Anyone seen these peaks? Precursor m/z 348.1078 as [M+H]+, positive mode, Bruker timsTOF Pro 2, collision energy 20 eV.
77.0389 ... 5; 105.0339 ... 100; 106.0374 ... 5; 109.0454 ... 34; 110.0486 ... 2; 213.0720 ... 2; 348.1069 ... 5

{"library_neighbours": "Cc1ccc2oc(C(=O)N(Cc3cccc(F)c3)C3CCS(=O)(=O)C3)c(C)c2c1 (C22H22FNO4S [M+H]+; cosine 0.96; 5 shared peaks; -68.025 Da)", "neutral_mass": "347.0991", "candidate_formulas": "C8H14ClF4N9 (+2.4 ppm), C12H20F3NO5S (-2.6 ppm), C18H18FNO3S (+4.0 ppm); 80 CHNOPSFCl formulas within 10 ppm", "formula": "C18H18FNO3S", "fragments": "109.0454 C7H6F+; 105.0339 C7H5O+; 77.0389 C6H5+", "diagnostic_ions": "109.0454 = fluorobenzyl; 105.0339 = benzoyl; 77.0389 = phenyl", "smiles": "O=C(c1ccccc1)N(Cc1ccccc1F)C1CCS(=O)(=O)C1"}
